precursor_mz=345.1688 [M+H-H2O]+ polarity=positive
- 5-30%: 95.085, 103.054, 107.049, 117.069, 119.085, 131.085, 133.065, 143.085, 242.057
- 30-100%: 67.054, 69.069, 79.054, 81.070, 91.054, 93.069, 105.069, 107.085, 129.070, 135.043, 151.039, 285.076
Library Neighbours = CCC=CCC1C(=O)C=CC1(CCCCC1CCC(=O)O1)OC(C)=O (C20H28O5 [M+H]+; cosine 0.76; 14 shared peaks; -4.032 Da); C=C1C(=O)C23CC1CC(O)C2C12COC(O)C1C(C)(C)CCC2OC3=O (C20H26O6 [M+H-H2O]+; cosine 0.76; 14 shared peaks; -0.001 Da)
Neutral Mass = 362.1729
Formula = C20H26O6
Fragments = 105.069 C8H9+; 91.054 C7H7+; 79.054 C6H7+
Class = Prenol lipids
Groups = lactone, ketone, alcohol
Name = Enmein, 13-deoxy-19-hydroxy-, (19R)-
Smiles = C=C1C(=O)C23C(=O)OC4CCC(C)(C)C5C(O)OCC45C2CCC1C3O
Instrument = Orbitrap ID-X
Collision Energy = NCE 60
